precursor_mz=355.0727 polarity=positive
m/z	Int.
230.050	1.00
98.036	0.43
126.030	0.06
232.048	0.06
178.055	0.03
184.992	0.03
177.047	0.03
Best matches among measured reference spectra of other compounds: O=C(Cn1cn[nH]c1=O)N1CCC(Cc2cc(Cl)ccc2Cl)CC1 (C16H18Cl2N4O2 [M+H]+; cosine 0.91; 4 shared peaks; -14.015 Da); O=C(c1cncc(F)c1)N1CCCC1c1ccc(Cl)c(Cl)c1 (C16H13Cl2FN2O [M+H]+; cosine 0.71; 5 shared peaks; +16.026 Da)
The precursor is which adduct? [M+H]+
Formula: C15H16Cl2N4O2
Major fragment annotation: 230.050 C11H14Cl2N+, 126.030 C4H4N3O2+, 98.036 C3H4N3O+
Structure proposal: O=C(Cn1cn[nH]c1=O)N1CCC(c2c(Cl)cccc2Cl)CC1
MS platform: Bruker timsTOF Pro 2
Energy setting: 40 eV
CCS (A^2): 181.3
